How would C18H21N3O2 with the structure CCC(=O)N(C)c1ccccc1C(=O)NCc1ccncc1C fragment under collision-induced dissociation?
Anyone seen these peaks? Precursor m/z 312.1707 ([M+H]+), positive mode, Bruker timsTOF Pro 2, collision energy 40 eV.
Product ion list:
s (over 30%): 134.0606 [C8H8NO+]. m (5 to 30%): 91.0545 [C7H7+], 106.0655 [C7H8N+], 116.0500 [C8H6N+], 122.0844 [C7H10N2+], 190.0869 [C11H12NO2+]. w (up to 5%): 123.0913 [C7H11N2+].
Collision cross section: 171.6
